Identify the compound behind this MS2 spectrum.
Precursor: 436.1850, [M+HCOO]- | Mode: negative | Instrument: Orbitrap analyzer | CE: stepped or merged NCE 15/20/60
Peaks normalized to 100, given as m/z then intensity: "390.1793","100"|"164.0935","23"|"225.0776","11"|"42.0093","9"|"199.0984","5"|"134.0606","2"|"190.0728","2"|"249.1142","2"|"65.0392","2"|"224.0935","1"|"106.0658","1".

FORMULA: C19H21N9O
SMILES: c1ccc(-c2n[nH]c(C3CC3)n2)cc1NC(=O)C1=C(C)N(C)c2nnnn2C1C
